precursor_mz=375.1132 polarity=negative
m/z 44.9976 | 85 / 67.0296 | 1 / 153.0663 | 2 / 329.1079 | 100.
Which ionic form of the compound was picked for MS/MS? [M+HCOO]-. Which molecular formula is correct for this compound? C16H18N4O2S. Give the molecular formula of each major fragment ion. 329.1079 C16H17N4O2S-. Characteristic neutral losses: CH2O2 (formic acid from the adduct) to 329.1079. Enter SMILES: Cc1noc(C)c1CC(=O)NCC(c1cccs1)n1cccn1. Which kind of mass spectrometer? Orbitrap ID-X. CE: 15% (normalized).
